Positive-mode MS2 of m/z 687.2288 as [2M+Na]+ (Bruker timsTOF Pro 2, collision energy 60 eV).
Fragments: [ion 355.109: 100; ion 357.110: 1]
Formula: C17H20N2O3S
